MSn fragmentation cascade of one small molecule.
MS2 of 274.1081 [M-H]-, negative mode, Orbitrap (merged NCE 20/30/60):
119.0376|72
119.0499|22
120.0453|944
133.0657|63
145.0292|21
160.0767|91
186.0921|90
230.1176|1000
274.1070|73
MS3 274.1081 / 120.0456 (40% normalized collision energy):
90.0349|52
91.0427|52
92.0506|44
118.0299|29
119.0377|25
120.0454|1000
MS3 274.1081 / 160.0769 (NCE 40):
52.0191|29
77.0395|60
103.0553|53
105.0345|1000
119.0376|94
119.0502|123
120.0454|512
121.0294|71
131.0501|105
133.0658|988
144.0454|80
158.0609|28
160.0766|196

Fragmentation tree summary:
C15H16NO4-, minus C8H10O3 gives C7H6NO-
C15H16NO4-, minus C5H6O3 gives C10H10NO-
1. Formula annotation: C15H17NO4
2. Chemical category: Benzenoids > Benzene and substituted derivatives > Benzoyl derivatives
3. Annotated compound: Obscurolide A2
4. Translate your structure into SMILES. CC(O)C=CC1OC(=O)CC1Nc1ccc(C=O)cc1
